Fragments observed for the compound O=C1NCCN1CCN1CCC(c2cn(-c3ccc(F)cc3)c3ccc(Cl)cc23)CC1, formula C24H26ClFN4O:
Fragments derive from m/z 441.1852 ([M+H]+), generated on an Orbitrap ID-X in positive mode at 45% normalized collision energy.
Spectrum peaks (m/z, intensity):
m/z | relative abundance | annotation
--- | --- | ---
70.0647 | 4 | C4H8N+
71.0600 | 5 | C3H7N2+
113.0705 | 100 | C5H9N2O+
